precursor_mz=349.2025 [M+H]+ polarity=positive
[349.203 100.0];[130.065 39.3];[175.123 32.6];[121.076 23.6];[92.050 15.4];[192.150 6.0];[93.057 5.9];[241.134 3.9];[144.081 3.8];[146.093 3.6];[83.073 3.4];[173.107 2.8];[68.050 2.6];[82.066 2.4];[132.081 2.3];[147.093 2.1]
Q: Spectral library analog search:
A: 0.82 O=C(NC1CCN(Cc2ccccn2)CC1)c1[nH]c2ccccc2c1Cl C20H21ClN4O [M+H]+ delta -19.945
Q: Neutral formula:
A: C21H24N4O
Q: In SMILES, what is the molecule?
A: N(C(=O)Cc1c[nH]c2ccccc12)C1CCN(Cc2ccccn2)CC1
Q: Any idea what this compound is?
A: 2-(1H-indol-3-yl)-N-{1-[(pyridin-2-yl)methyl]piperidin-4-yl}acetamide
Q: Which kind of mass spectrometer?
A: Bruker timsTOF Pro 2
Q: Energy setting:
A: stepped 20/40/60 eV
Q: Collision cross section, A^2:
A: 187.2
